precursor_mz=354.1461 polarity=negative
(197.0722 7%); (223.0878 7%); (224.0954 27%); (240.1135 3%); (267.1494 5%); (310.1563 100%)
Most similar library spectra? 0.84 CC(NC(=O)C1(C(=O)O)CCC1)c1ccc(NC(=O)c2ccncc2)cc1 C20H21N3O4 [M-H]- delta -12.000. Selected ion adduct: [M-H]-. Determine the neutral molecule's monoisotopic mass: 355.1532. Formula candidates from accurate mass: C19H21N3O4 (+0.5 ppm), C14H24F3N3O2S (-2.1 ppm), C13H26ClN3O6 (+6.7 ppm); 60 CHNOPSFCl formulas within 10 ppm. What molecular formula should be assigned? C19H21N3O4. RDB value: 11. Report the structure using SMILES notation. CC(NC(=O)C(C)(C)C(=O)O)c1ccc(NC(=O)c2ccncc2)cc1. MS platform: Bruker timsTOF Pro 2. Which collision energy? 20 eV. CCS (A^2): 195.3.
